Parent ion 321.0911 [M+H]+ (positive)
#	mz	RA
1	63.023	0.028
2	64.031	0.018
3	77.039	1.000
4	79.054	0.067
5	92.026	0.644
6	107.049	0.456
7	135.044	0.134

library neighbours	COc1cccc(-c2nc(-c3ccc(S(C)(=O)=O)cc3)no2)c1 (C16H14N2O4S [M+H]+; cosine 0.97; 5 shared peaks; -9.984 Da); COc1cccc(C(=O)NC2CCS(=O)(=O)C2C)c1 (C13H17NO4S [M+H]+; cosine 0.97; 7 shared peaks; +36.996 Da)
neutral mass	320.0831
formula	C15H16N2O4S
fragments	135.044 C8H7O2+, 107.049 C7H7O+, 92.026 C6H4O+, 79.054 C6H7+, 77.039 C6H5+
smiles	C(C)c1nc(NC(=O)c2cccc(OC)c2)sc1C(=O)OC
instrument	Bruker timsTOF Pro 2
collision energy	60 eV
ccs	175.6
